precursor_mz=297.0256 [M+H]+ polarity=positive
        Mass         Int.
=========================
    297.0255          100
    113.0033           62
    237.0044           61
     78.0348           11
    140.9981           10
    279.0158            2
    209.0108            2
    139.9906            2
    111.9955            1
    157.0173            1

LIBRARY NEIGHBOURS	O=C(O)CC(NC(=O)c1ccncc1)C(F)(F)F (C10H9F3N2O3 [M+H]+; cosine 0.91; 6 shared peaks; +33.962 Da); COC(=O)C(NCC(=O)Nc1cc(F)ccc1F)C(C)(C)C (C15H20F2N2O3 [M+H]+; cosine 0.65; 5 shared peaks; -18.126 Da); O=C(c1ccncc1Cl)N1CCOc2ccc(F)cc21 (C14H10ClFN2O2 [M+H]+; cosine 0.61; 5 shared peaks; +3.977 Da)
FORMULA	C10H8ClF3N2O3
FRAGMENTS	237.0044 C8H5ClF3N2O+
SMILES	O=C(O)CC(NC(=O)c1ccncc1Cl)C(F)(F)F
NAME	3-[(3-chloropyridin-4-yl)formamido]-4,4,4-trifluorobutanoic acid
INSTRUMENT	Bruker timsTOF Pro 2
COLLISION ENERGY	stepped 20/40/60 eV
CCS	161.4
